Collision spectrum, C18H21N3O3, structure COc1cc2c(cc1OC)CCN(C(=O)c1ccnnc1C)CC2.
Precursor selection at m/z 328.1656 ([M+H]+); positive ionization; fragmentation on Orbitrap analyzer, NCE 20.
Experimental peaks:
+++ (30-100%): 328.166 [C18H22N3O3+] | ++ (5-30%): 123.055 [C6H7N2O+], 206.118 [C12H16NO2+] | + (0-5%): 95.060 [C5H7N2+]
